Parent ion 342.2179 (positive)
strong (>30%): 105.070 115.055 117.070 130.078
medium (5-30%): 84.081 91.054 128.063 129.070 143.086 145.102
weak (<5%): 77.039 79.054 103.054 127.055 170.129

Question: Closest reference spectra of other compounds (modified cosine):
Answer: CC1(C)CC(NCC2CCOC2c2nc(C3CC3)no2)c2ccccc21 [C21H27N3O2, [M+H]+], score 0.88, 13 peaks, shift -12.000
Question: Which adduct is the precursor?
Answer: [M+H]+
Question: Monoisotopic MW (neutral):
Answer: 341.2103
Question: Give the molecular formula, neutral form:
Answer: C20H27N3O2
Question: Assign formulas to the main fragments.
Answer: 130.078 C10H10+; 117.070 C9H9+; 115.055 C9H7+; 105.070 C8H9+; 91.054 C7H7+
Question: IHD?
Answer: 9
Question: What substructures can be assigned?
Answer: amide; urea; benzene ring; piperidine
Question: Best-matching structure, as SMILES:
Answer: Cc1cccc(C2(C(=O)N3CCCC(N4CCNC4=O)C3)CCC2)c1
Question: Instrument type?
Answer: Bruker timsTOF Pro 2
Question: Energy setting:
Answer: 60 eV
Question: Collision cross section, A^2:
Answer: 176.7
